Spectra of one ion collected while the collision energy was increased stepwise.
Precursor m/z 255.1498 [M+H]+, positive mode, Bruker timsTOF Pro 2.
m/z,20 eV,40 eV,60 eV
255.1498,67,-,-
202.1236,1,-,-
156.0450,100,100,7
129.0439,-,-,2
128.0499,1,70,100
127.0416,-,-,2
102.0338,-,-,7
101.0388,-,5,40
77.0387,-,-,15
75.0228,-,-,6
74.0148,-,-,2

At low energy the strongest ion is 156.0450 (C10H6NO+), but at high energy 128.0499 (C9H6N+) outgrows it.
- Determine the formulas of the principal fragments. 156.0450 C10H6NO+, 128.0499 C9H6N+, 77.0387 C6H5+
- Provide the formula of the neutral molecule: C16H18N2O
- Canonical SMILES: CC1CCN(C(=O)c2cccc3cccnc23)CC1
